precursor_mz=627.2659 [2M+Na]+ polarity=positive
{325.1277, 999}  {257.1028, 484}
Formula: C15H18N4O3
Precursor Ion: C30H36N8NaO6+
Fragments: 325.1277 C15H18N4NaO3+; 257.1028 C13H13N4O2+
Smiles: O=C(c1ccc(Cn2ccnn2)o1)N1CCC2CCC(O)C21
Instrument: Bruker timsTOF Pro 2
Collision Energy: 60 eV
Ccs: 238.0
